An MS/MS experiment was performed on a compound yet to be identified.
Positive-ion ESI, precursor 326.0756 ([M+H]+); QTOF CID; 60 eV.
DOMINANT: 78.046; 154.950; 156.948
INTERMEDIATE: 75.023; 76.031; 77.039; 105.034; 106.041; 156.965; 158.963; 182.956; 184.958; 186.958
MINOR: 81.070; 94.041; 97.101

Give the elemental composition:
C15H20BrNO2
Propose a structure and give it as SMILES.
C1(C)CCC(NC(=O)COc2ccccc2Br)CC1
